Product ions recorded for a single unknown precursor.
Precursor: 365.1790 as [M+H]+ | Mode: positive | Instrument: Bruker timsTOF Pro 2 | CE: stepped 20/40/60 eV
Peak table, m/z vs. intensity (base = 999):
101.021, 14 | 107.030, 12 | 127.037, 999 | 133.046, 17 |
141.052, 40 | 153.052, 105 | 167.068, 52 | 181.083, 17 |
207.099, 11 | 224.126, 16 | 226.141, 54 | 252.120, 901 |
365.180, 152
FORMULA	C18H22F2N4O2
SMILES	Cc1nc(CNC(=O)N2CCC(CCc3ccc(F)cc3F)CC2)no1
